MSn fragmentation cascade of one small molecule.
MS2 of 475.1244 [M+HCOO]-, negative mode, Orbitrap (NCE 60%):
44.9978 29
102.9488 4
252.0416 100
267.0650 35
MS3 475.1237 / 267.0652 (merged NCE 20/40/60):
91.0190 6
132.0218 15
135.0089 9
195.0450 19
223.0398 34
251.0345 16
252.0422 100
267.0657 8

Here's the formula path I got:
C23H23O11-, minus C7H12O7 gives C16H11O4-
FORMULA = C22H22O9
CLASS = Phenylpropanoids and polyketides > Isoflavonoids > Isoflavonoid O-glycosides
SMILES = COc1ccc(-c2coc3cc(OC4OC(CO)C(O)C(O)C4O)ccc3c2=O)cc1
NAME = Ononin
